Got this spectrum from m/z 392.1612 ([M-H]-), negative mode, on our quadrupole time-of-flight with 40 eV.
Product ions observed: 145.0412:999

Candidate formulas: C22H23N3O4 (-1.0 ppm), C14H25ClFN7O3 (-1.7 ppm), C18H19N9O2 (+5.9 ppm); 97 CHNOPSFCl formulas within 10 ppm
Formula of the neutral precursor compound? C22H23N3O4
Give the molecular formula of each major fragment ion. 145.0412 C8H5N2O-
Groups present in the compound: amide; benzene ring; pyrimidine
Structural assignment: O=C(NCc1ccc(COC2CCOCC2)cc1)c1nc2ccccc2c(=O)[nH]1
What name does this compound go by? N-({4-[(oxan-4-yloxy)methyl]phenyl}methyl)-4-oxo-3,4-dihydroquinazoline-2-carboxamide
